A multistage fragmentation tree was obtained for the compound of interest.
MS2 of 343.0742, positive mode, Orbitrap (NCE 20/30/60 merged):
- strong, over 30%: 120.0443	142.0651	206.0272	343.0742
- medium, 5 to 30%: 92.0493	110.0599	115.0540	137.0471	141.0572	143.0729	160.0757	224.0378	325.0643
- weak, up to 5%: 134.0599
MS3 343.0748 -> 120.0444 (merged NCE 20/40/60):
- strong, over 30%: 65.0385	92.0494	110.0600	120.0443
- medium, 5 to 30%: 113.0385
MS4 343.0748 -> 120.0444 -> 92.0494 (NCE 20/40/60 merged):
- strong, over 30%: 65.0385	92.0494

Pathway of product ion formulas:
C17H15N2O4S+ -(C10H9NO3S)-> C7H6NO+ -(CO)-> C6H6N+
1. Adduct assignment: [M+H]+
2. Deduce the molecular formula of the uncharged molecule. C17H14N2O4S
3. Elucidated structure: Cc1cc(S(=O)(=O)Nc2cccc(C(=O)O)c2)c2ncccc2c1
